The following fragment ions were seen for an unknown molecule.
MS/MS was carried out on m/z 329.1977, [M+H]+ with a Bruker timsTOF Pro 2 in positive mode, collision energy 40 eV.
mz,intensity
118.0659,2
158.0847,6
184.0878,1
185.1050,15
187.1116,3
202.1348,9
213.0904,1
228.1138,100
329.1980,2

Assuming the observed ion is [M+H]+, M is 329.1977 - 1.0073 = 328.1904 Da.
30 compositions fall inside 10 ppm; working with C18H24N4O2 (+1.5 ppm; RDBE 9).
The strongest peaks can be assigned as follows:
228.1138 C13H14N3O+, loss of C5H11NO
202.1348 C12H16N3+, loss of C6H9NO2
158.0847 C10H10N2+, loss of C8H15N2O2
Assign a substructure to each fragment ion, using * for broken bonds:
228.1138 *C(=O)NC(C)c1ccc(-n2ccnc2C)cc1
202.1348 *NC(C)c1ccc(-n2ccnc2C)cc1
158.0847 *c1ccc(-n2ccnc2C)cc1
Identified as Cc1nccn1-c1ccc(C(C)NC(=O)NCC(O)C2CC2)cc1 (molecular formula C18H24N4O2).
